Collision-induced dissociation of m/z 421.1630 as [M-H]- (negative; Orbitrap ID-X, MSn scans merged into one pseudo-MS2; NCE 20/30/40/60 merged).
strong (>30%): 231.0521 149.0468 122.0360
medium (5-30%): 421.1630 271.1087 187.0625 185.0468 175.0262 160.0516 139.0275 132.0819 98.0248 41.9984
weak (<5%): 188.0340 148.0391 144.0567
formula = C21H22N6O4
fragments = 271.1087 C15H15N2O3-, 231.0521 C10H7N4O3-, 175.0262 C7H3N4O2-, 149.0468 C6H5N4O-, 41.9984 CNO-
smiles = Cc1ccc(N2CCN(C(=O)CCC(=O)Nc3ccc4[nH]c(=O)[nH]c4n3)CC2=O)cc1
